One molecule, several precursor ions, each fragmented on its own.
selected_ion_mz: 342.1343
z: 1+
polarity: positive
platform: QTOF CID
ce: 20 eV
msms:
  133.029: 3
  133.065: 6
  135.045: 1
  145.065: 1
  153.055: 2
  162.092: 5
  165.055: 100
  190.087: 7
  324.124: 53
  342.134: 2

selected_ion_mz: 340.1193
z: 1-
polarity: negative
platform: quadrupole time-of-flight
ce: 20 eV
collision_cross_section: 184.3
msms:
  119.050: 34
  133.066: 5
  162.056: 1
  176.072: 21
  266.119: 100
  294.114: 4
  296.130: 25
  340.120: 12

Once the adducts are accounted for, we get 341.1270 from 342.1343 as [M+H]+, 341.1266 from 340.1193 as [M-H]-.
1. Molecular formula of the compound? C19H19NO5
2. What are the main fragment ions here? from the [M-H]- precursor, 296.130 C18H18NO3-; 266.119 C17H16NO2-; 176.072 C10H10NO2-; 133.066 C9H9O-; 119.050 C8H7O-
3. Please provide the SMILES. COc1ccc(CNC(=O)C2CCOc3ccccc32)cc1C(=O)O
